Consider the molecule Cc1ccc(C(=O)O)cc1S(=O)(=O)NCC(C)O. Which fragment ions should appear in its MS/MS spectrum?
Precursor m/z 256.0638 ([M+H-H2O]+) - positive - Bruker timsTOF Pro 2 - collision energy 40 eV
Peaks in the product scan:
* 77.0387 -> 40 "C6H5+";
* 79.0539 -> 22 "C6H7+";
* 89.0376 -> 12 "C7H5+";
* 91.0546 -> 6 "C7H7+";
* 107.0493 -> 100 "C7H7O+";
* 117.0327 -> 8 "C8H5O+";
* 135.0445 -> 48 "C8H7O2+"
